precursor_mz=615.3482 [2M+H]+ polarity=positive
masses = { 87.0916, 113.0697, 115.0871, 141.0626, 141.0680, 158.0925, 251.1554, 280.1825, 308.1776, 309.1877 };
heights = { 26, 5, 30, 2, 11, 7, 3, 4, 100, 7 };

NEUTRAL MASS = 307.1696
FORMULA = C16H22FN3O2
FRAGMENTS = 158.0925 C6H12N3O2+, 115.0871 C5H11N2O+, 113.0697 C5H9N2O+, 87.0916 C4H11N2+
SMILES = CC1CN(C(=O)NCC(C)(C)c2cccc(F)c2)CC(=O)N1
INSTRUMENT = Bruker timsTOF Pro 2
COLLISION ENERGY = 40 eV
CCS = 238.2
